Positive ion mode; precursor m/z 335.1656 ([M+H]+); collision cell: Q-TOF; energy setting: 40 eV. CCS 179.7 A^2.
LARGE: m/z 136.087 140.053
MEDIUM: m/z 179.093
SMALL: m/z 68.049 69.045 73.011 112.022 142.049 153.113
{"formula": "C15H22N6OS", "smiles": "CCC(NC(=O)NC1CCCn2nc(C)nc21)c1ncc(C)s1"}
